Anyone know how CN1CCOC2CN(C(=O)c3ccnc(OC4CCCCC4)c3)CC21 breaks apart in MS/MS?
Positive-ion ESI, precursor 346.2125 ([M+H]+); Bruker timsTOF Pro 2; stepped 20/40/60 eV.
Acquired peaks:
94.030: 15 <C5H4NO+>
122.024: 45 <C6H4NO2+>
126.092: 4 <C7H12NO+>
189.067: 10 <C10H9N2O2+>
204.103: 13 <C12H14NO2+>
264.135: 38 <C13H18N3O3+>
271.145: 5 <C16H19N2O2+>
346.214: 100 <C19H28N3O3+>
Ion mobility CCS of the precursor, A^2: 201.3
